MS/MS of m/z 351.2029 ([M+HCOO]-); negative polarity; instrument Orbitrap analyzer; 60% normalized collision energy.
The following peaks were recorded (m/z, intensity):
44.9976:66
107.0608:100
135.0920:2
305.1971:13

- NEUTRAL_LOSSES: CH2O2 (formic acid from the adduct) to 305.1971
- Give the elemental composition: C16H26N4O2
- Enter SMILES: Cc1nc2c([nH]1)CC(C(=O)NCCCN1CCOCC1)CC2
